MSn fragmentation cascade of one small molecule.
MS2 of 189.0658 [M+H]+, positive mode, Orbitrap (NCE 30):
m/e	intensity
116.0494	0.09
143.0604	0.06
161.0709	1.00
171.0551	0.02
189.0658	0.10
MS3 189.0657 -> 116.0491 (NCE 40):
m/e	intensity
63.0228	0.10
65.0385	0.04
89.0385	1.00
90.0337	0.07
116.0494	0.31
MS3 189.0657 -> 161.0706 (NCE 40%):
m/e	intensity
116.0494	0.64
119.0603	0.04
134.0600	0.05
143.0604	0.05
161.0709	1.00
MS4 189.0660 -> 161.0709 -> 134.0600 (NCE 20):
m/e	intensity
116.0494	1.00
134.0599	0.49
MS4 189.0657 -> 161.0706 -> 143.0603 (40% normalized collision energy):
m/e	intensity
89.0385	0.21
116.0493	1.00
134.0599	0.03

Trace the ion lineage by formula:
C10H9N2O2+ -(CO)-> C9H9N2O+ -(CHN)-> C8H8NO+
C10H9N2O2+ -(CO)-> C9H9N2O+ -(H2O)-> C9H7N2+
Q: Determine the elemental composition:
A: C10H8N2O2
Q: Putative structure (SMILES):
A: Nc1cc(C(=O)O)nc2ccccc12
